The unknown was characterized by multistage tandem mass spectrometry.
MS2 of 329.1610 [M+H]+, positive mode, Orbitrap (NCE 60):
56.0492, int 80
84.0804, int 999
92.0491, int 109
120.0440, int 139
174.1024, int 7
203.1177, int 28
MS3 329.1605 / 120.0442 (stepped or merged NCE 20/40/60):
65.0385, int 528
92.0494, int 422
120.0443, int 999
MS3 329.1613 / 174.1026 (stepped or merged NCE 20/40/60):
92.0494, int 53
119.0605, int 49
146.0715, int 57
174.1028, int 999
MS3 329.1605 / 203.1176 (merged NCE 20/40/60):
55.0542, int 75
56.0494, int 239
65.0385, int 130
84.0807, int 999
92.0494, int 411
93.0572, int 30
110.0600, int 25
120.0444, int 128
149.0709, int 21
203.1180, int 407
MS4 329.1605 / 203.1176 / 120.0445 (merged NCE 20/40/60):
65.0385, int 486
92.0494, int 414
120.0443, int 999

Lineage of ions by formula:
C17H21N4O3+, minus C10H15N3O2 gives C7H6NO+
C17H21N4O3+, minus C7H9NO3 gives C10H12N3+
C17H21N4O3+, minus C5H6N2O2 gives C12H15N2O+, minus C5H9N gives C7H6NO+
Formula: C17H20N4O3
Smiles: c1cncc(CC(=O)N2CCCC(Oc3nccnc3OC)C2)c1
